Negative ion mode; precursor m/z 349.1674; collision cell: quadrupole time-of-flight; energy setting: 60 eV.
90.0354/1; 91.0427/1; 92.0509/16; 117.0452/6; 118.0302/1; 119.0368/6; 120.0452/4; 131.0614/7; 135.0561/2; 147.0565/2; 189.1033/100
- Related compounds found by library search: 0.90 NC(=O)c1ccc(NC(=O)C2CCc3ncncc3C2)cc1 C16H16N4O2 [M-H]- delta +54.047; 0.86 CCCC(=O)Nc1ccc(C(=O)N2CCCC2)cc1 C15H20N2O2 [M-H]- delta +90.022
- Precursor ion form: [M-H]-
- Which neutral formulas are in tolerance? C20H22N4O2 (+1.1 ppm), C12H23F5N4O2 (+1.6 ppm), C20H30OS2 (+2.5 ppm), C15H23ClN8 (+3.6 ppm), C10H23FN10OS (-4.1 ppm); 48 CHNOPSFCl formulas within 10 ppm
- Best-fit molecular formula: C20H22N4O2
- Give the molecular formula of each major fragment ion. 189.1033 C11H13N2O-, 131.0614 C8H7N2-, 120.0452 C7H6NO-, 117.0452 C7H5N2-, 92.0509 C6H6N-
- Structure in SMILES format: O=C(Nc1ccc(C(=O)N2CCCC2)cc1)C1CCc2ncncc2C1
